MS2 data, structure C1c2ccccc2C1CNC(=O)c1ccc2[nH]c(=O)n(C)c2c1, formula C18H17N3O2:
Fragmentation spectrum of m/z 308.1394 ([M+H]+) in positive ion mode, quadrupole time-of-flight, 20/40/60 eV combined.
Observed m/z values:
Tall (> 30 %): [175.0511 [C9H7N2O2+]; 147.0564 [C8H7N2O+]]
Medium (5–30 %): [308.1405 [C18H18N3O2+]; 119.0613 [C7H7N2+]; 117.0709 [C9H9+]; 115.0551 [C9H7+]; 92.0517; 91.0551 [C7H7+]]
Short (≤ 5 %): [149.0719 [C8H9N2O+]]
Ion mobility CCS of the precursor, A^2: 174.5
